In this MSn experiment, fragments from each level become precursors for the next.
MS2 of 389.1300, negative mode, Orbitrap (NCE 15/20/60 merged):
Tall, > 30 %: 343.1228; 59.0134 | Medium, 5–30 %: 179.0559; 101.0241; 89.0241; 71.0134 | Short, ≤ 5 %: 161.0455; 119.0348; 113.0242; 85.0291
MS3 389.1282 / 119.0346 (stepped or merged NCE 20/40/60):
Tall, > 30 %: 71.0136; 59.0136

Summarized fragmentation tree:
C13H25O13-, minus C9H18O9 gives C4H7O4-
- Precursor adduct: [M+HCOO]-
- What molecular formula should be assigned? C12H24O11
- Structure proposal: OCC(O)C(O)C(OC1OC(CO)C(O)C(O)C1O)C(O)CO
- Organism(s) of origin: Helianthus annuus
